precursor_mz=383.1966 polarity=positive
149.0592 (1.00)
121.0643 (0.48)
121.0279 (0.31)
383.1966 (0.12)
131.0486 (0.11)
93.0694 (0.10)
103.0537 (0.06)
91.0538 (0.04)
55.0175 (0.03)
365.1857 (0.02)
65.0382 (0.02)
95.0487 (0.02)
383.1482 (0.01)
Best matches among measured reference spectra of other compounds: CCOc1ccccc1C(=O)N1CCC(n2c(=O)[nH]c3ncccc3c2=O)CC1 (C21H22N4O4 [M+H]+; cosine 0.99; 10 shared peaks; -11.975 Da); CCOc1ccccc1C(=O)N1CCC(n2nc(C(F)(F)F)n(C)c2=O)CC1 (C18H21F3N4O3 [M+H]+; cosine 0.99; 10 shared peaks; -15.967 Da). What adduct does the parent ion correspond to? [M+H]+. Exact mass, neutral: 382.1893. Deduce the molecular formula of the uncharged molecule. C22H26N2O4. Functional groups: amide; lactam; benzene ring. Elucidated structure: CCOc1ccc(N2CC(CNC(=O)c3ccccc3OCC)CC2=O)cc1. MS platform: Orbitrap ID-X. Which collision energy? NCE 20/30/60 merged.
